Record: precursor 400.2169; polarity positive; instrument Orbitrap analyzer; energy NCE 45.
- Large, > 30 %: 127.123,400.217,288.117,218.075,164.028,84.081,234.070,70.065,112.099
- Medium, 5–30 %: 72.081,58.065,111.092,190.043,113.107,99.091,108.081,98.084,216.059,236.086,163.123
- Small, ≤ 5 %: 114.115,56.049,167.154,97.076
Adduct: [M+H]+
Neutral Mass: 399.2093
Candidate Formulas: C15H28F3N5O4 (+0.7 ppm), C21H29N5OS (+0.9 ppm), C20H33NO5S (+4.2 ppm); 31 CHNOPSFCl formulas within 5 ppm
Formula: C21H29N5OS
Fragments: 288.117 C15H18N3OS+; 218.075 C11H12N3S+; 127.123 C7H15N2+
Diagnostic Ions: 84.081 = tetrahydropyridinium (piperidine type)
Smiles: CCN1CCN(CC#CCOC2CCN(c3nc4cnccc4s3)CC2)CC1
Name: 1-ethyl-4-{4-[(1-{[1,3]thiazolo[4,5-c]pyridin-2-yl}piperidin-4-yl)oxy]but-2-yn-1-yl}piperazine
